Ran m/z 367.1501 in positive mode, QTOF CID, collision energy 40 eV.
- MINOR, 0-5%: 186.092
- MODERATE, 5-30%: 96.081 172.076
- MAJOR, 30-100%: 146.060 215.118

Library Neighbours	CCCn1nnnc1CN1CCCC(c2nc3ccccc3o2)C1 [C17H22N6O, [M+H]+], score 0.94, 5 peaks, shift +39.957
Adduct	[M+H]+
Formula	C16H17F3N6O
Fragments	215.118 C13H15N2O+; 172.076 C11H10NO+; 146.060 C9H8NO+
Groups	tertiary amine; benzene ring; piperidine; trifluoromethyl
Smiles	FC(F)(F)Cn1nnnc1CN1CCCC(c2nc3ccccc3o2)C1
